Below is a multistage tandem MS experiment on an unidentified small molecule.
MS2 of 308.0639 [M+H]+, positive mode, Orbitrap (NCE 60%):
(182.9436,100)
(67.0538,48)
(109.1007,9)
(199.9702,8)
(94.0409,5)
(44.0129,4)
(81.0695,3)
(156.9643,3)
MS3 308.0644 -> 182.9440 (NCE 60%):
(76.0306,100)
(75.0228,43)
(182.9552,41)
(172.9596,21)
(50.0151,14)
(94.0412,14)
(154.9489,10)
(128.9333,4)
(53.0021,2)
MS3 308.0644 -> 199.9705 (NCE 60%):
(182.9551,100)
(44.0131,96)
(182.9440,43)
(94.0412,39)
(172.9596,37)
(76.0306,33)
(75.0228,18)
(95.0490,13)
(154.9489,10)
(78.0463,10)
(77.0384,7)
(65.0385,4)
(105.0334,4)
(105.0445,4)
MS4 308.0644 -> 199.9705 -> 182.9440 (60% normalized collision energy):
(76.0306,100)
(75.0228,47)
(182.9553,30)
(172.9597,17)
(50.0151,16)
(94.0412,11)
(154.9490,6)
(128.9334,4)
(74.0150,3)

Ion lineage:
C15H19BrNO+ -(C8H15N)-> C7H4BrO+
C15H19BrNO+ -(C8H12)-> C7H7BrNO+ -(H3N)-> C7H4BrO+
Molecular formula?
C15H18BrNO
Which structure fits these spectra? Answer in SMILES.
O=C(NCCC1=CCCCC1)c1ccccc1Br
